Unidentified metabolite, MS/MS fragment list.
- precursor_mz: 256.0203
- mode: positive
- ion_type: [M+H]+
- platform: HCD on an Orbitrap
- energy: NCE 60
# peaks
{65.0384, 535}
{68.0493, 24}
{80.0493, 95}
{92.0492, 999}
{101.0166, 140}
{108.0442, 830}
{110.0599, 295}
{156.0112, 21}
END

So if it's [M+H]+, the molecule itself is 256.0203 - 1.0073 = 255.0130 Da.
5 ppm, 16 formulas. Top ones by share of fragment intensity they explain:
C6H7F2N3O4S +1.9 ppm, 100%
C9H9N3O2S2 -2.3 ppm, 100%
C11H10ClNO2S +3.7 ppm, 95%
Coverage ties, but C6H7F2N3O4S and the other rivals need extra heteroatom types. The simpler C9H9N3O2S2 is right (-2.3 ppm; RDBE 7).
Formulas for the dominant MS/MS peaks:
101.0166 C3H5N2S+, loss of C6H5NO2S
92.0492 C6H6N+, loss of C3H4N2O2S2
Structural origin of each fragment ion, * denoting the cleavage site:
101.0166 *Nc1nccs1
92.0492 *c1ccc(N)cc1
Identity: sulfathiazole, C9H9N3O2S2, structure Nc1ccc(S(=O)(=O)Nc2nccs2)cc1.
Can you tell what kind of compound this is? Benzene and substituted derivatives / Benzenesulfonamides
